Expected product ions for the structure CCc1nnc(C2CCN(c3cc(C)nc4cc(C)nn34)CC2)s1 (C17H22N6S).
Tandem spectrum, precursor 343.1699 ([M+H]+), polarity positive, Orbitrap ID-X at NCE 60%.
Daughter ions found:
Mz 82.0648 Int 33
Mz 99.0134 Int 20
Mz 175.0978 Int 100
Mz 181.0794 Int 80
Mz 188.1183 Int 24
Mz 229.1451 Int 38
Mz 256.1562 Int 36
Mz 343.1709 Int 25
